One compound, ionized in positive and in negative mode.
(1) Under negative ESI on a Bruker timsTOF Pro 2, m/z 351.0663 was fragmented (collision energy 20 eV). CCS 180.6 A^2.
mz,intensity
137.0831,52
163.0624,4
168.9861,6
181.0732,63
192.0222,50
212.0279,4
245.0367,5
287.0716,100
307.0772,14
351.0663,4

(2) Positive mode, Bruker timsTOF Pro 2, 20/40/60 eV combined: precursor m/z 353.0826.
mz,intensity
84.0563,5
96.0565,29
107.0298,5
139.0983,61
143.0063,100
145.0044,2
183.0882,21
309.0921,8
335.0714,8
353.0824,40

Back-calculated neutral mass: 352.0736 from 351.0663 as [M-H]-; 352.0753 from 353.0826 as [M+H]+.
1. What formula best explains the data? C15H14ClFN4O3
2. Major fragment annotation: from the [M-H]- precursor, 307.0772 C14H13ClFN4O-, 192.0222 C10H7ClNO-, 181.0732 C7H9N4O2-, 168.9861 C8H3ClFO-, 137.0831 C6H9N4-
3. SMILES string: Fc1cccc(Cl)c1CC(=O)N1Cc2nnc(C)n2CC1C(=O)O
